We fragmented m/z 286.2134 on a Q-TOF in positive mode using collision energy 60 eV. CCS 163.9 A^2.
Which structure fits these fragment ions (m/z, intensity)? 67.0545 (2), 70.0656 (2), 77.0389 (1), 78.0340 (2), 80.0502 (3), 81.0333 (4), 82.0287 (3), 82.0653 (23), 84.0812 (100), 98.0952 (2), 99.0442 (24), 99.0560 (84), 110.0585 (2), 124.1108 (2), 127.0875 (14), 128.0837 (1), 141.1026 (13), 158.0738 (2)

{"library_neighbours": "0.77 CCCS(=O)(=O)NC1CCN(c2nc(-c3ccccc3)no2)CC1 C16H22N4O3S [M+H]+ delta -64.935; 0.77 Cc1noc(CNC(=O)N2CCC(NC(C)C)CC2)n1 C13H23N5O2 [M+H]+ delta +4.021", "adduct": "[M+H]+", "formula": "C14H27N3O3", "diagnostic_ions": "84.0812 = tetrahydropyridinium (piperidine type)", "smiles": "CC(C)NC1CCN(C(=O)NCC2COCCO2)CC1"}
